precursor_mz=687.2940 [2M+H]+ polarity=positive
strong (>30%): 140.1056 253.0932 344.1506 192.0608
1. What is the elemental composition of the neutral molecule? C19H21NO5
2. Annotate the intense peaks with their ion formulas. 344.1506 C19H22NO5+
3. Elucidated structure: COc1coc(C(=O)N2CC(c3ccccc3C)OCC2C)cc1=O
4. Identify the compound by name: 5-methoxy-2-[5-methyl-2-(2-methylphenyl)morpholine-4-carbonyl]-4H-pyran-4-one
5. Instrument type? Bruker timsTOF Pro 2
6. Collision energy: 60 eV
